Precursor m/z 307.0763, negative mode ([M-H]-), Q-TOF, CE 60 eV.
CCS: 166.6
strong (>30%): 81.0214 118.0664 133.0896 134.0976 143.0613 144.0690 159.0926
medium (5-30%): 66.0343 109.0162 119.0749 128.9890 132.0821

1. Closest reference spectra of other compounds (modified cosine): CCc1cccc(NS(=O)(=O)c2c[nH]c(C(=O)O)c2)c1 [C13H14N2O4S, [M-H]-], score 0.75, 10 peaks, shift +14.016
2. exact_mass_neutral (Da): 308.0831
3. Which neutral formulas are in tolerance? C13H14FN4O2P (-0.9 ppm), C14H16N2O4S (+1.6 ppm), C11H17FN2O5S (-2.1 ppm), C7H13F5N6S (-2.2 ppm), C9H11F3N6O3 (-2.9 ppm); 63 CHNOPSFCl formulas within 10 ppm
4. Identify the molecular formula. C14H16N2O4S
5. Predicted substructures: carboxylic acid, aniline nitrogen, sulfonamide, benzene ring
6. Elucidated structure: c1ccc(NS(=O)(=O)c2c[nH]c(C(=O)O)c2)cc1C(C)C
7. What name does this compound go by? 4-{[3-(propan-2-yl)phenyl]sulfamoyl}-1H-pyrrole-2-carboxylic acid
